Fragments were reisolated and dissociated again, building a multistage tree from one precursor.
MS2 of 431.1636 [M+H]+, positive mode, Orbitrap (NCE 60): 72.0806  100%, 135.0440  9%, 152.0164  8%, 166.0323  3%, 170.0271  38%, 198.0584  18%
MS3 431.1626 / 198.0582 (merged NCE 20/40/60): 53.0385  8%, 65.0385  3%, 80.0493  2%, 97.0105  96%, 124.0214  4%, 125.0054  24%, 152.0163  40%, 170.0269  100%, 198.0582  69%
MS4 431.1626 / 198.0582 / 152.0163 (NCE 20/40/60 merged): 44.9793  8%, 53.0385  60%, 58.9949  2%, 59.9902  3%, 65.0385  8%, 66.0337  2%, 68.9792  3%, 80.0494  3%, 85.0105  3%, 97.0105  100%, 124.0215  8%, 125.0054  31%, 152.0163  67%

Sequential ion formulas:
C22H27N2O5S+, minus C13H15NO3 gives C9H12NO2S+, minus C2H6O gives C7H6NOS+
FORMULA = C22H26N2O5S
SMILES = CC(C)N1CCc2c(sc(NC(=O)Cc3ccc4c(c3)OCO4)c2C(=O)OCC)C1
